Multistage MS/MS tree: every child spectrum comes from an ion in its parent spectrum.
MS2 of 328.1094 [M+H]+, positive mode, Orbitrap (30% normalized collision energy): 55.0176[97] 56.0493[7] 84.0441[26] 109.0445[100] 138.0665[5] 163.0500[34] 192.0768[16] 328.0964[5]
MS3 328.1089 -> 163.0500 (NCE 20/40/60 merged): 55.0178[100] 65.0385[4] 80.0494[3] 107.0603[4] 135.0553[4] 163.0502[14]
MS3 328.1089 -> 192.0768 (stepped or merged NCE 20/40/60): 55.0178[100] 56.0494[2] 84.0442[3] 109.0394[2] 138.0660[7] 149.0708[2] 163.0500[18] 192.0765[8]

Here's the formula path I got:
C17H15FN3O3+ -(C9H8FNO)-> C8H7N2O2+
C17H15FN3O3+ -(C8H5FO)-> C9H10N3O2+
Give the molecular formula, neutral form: C17H14FN3O3. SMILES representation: O=C(Cc1ccc(F)cc1)N1CC(c2nc(-c3ccco3)no2)C1.
